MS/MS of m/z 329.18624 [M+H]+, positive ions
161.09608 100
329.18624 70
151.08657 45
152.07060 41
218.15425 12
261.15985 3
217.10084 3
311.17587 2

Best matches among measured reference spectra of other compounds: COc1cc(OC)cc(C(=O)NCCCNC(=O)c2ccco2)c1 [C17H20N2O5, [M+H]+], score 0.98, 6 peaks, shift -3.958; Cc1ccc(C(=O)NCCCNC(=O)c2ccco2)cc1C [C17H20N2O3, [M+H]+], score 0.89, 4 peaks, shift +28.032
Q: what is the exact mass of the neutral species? 328.1787
What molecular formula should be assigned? C19H24N2O3
What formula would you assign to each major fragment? 261.15985 C15H21N2O2+; 218.15425 C14H20NO+; 161.09608 C11H13O+; 152.07060 C8H10NO2+; 151.08657 C8H11N2O+
Which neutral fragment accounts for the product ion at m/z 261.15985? C4H4O
In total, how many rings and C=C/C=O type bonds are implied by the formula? 9
Report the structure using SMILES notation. CC(C)(C)c1ccc(C(=O)NCCCNC(=O)c2ccco2)cc1
So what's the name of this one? N-{3-[(4-tert-butylbenzoyl)amino]propyl}-2-furamide
Instrument: Orbitrap ID-X
CE: 20% (normalized)
